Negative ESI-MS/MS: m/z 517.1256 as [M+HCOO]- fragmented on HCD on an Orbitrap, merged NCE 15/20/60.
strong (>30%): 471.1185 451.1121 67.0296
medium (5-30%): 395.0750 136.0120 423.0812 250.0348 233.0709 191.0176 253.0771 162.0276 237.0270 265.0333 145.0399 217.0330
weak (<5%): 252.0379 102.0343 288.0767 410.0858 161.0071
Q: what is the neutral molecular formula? C22H16F4N6O2
Which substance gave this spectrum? Fluzoparib
SMILES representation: O=C(c1cc(Cc2n[nH]c(=O)c3ccccc23)ccc1F)N1CCn2nc(C(F)(F)F)nc2C1
